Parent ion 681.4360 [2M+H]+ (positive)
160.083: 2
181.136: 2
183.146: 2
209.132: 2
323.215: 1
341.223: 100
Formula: C21H28N2O2
Fragments: 341.223 C21H29N2O2+
Groups: amide, benzene ring, piperidine, pyrrolidine
Smiles: Cc1ccc(C=CCC(=O)N2CCC(C(=O)N3CCCC3)CC2)cc1
Instrument: Bruker timsTOF Pro 2
Collision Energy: 40 eV
Ccs: 273.9
